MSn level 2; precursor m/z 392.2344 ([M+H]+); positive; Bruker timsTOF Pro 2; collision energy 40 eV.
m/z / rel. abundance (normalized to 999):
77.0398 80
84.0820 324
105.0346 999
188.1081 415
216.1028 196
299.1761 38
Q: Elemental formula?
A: C24H29N3O2
Q: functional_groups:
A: amide, aniline nitrogen, benzene ring, piperidine
Q: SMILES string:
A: O=C(c1ccccc1)N1CCC(C(=O)N2CCCC(Nc3ccccc3)C2)CC1
